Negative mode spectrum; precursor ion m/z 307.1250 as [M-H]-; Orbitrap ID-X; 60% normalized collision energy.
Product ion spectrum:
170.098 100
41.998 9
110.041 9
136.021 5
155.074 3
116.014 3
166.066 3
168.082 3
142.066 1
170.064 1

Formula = C19H17FN2O
Name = 2-ethyl-N-(4-fluorophenyl)-3-methylquinoline-4-carboxamide
Smiles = CCc1nc2ccccc2c(C(=O)Nc2ccc(F)cc2)c1C
